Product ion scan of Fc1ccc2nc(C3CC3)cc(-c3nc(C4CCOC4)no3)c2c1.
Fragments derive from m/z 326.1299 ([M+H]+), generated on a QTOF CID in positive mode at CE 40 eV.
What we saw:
187.0797 999 C12H10FN+
256.0884 559 C14H11FN3O+
186.0715 93 C12H9FN+
213.0823 66
228.0929 52 C13H11FN3+
231.0928 50
229.0754 39
214.0664 31
185.0608 29
CCS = 180.7
